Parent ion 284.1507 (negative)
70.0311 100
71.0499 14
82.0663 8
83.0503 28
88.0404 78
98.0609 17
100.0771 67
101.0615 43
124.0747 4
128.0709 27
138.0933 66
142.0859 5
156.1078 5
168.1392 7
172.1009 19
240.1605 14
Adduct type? [M-H]-. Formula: C14H23NO5. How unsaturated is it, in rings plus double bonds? 4. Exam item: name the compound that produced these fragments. 3-methyl-1-{2-[(oxolan-2-yl)methoxy]propanoyl}pyrrolidine-3-carboxylic acid. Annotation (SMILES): CC(OCC1CCCO1)C(=O)N1CCC(C)(C(=O)O)C1. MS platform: Bruker timsTOF Pro 2. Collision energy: 40 eV. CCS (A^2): 169.1.
